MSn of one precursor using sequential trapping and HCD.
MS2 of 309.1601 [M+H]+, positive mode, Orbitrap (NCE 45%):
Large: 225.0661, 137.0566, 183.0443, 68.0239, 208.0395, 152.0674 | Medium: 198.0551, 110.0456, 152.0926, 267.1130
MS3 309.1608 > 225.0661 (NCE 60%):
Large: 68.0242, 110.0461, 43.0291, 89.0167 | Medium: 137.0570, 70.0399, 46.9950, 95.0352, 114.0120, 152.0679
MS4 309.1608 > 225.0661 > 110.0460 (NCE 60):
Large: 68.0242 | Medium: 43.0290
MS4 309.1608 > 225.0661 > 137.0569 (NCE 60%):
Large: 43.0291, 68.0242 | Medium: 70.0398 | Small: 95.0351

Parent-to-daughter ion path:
C12H21N8S+ -(C6H12)-> C6H9N8S+
{"formula": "C12H20N8S", "class": "Triazines / Aminotriazines", "name": "6-[3-(METHYLSULFANYL)-1H-1,2,4-TRIAZOL-1-YL]-N2,N4-BIS(PROPAN-2-YL)-1,3,5-TRIAZINE-2,4-DIAMINE", "smiles": "CSc1ncn(-c2nc(NC(C)C)nc(NC(C)C)n2)n1"}
